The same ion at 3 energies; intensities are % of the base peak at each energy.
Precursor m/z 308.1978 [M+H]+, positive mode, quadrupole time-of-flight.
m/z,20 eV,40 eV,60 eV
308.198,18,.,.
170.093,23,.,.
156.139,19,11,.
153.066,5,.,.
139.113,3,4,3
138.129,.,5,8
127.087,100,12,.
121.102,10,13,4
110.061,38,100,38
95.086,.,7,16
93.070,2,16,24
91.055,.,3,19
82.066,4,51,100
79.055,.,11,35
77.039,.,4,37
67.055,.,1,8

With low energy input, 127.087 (C6H11N2O+) is the prominent product ion; with high energy input, 82.066 (C5H8N+) is.
- Fragmentation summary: 170.093 C7H12N3O2+; 156.139 C9H18NO+; 127.087 C6H11N2O+; 121.102 C9H13+; 110.061 C6H8NO+; 95.086 C7H11+; 93.070 C7H9+; 91.055 C7H7+
- Molecular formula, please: C16H25N3O3
- Tentative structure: CCc1nc(CNC(=O)NC2CCOC23CCCCC3)co1
